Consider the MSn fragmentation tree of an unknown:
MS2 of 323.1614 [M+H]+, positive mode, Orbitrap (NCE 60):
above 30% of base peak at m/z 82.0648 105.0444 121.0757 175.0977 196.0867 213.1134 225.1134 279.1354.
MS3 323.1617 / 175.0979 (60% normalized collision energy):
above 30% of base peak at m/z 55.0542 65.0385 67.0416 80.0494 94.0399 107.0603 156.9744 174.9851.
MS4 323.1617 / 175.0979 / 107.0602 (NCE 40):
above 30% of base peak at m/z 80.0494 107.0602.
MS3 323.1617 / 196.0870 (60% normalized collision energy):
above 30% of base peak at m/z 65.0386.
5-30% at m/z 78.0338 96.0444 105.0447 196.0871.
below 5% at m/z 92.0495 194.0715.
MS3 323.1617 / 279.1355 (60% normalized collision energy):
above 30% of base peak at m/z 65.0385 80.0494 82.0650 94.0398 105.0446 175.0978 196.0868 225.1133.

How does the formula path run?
C17H19N6O+, minus C5H9N3O gives C12H10N3+
C17H19N6O+, minus C2H4O gives C15H15N6+
- Based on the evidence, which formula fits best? C17H18N6O
- SMILES: OCCn1cc(Nc2nc(-c3cccnc3)nc3c2CCC3)cn1
